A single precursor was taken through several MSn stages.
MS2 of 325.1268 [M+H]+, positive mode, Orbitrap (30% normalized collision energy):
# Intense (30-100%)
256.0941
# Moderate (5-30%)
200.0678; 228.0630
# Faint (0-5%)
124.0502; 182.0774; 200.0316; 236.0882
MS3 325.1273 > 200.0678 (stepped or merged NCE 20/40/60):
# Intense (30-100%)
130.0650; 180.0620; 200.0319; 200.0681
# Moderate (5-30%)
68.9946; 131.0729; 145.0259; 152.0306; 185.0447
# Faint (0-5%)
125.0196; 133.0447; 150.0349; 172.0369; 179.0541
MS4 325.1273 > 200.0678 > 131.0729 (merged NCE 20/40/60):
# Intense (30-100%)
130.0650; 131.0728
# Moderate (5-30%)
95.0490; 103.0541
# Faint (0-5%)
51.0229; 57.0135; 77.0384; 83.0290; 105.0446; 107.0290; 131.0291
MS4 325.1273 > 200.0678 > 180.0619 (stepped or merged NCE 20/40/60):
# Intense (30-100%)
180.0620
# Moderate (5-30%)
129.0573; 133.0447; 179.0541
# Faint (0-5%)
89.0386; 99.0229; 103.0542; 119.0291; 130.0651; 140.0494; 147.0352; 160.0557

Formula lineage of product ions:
C15H16F3N4O+ -(C5H7N3O)-> C10H9F3N+ -(CF3)-> C9H9N+
C15H16F3N4O+ -(C5H7N3O)-> C10H9F3N+ -(FH)-> C10H8F2N+
- Best-fit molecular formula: C15H15F3N4O
- Report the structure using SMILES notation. O=C(CCn1ccnn1)N1CCCc2cc(C(F)(F)F)ccc21
